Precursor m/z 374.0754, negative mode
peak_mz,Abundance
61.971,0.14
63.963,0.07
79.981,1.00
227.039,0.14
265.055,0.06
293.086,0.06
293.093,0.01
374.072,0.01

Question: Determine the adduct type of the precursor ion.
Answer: [M-H]-
Question: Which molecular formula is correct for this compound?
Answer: C16H17N5O2S2
Question: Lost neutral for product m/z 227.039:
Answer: C5H9NO2S
Question: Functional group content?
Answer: sulfonamide; pyridine; thiophene; pyrimidine
Question: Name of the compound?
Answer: 1-({[2-(pyridin-2-yl)thieno[2,3-d]pyrimidin-4-yl]amino}methyl)cyclobutane-1-sulfonamide
Question: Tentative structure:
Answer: NS(=O)(=O)C1(CNc2nc(-c3ccccn3)nc3sccc23)CCC1
Question: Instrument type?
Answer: Bruker timsTOF Pro 2
Question: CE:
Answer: 40 eV
Question: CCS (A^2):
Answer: 191.0
